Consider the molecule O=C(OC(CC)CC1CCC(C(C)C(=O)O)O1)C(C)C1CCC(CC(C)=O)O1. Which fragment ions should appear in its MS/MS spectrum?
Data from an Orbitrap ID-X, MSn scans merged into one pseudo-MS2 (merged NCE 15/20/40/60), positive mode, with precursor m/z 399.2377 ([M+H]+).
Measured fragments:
201.1127 100
183.1021 65
199.1334 51
127.0754 48
181.1228 45
81.0697 45
165.0913 41
43.0179 32
123.0805 24
95.0855 21
55.0542 18
143.0705 17
